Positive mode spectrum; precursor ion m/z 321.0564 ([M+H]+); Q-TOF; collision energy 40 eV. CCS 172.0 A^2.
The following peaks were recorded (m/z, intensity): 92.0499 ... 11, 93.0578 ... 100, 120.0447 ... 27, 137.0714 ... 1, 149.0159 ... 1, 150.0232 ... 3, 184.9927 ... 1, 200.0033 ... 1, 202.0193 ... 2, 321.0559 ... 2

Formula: C16H14Cl2N2O
Fragments: 120.0447 C7H6NO+, 93.0578 C6H7N+, 92.0499 C6H6N+
Smiles: O=C(Cc1cccnc1)NC1(c2ccc(Cl)c(Cl)c2)CC1
